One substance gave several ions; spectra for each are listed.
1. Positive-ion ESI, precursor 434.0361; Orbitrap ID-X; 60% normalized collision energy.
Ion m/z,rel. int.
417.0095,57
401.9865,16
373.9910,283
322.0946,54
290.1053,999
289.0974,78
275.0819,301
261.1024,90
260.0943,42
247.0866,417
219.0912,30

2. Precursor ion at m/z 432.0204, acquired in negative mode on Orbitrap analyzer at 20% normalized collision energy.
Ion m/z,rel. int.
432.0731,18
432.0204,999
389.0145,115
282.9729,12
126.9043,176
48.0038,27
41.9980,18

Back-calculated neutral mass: 433.0288 from 434.0361 as [M+H]+, 433.0277 from 432.0204 as [M-H]-.
formula: C18H16IN3O2
fragments: from the [M-H]- precursor, 389.0145 C17H14IN2O-, 126.9043 I-
smiles: COc1cccc(Nc2c(C(N)=O)cnc3c(C)cc(I)cc23)c1
